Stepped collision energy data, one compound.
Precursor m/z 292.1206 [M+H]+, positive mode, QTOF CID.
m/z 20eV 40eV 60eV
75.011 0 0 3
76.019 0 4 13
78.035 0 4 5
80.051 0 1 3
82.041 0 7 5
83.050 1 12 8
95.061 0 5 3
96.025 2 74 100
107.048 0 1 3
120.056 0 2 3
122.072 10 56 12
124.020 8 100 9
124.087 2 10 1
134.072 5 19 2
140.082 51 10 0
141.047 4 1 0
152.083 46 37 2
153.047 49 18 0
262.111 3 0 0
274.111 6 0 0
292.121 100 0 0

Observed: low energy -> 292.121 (C13H15FN5O2+) base peak; high energy -> 96.025 (C5H3FN+) base peak.
Fragmentation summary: 153.047 C7H6FN2O+, 140.082 C6H10N3O+, 124.087 C6H10N3+, 124.020 C6H3FNO+, 96.025 C5H3FN+, 83.050 C5H7O+. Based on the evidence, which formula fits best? C13H14FN5O2. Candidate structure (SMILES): O=C(NCC1CCOC1c1ncn[nH]1)c1ncccc1F.
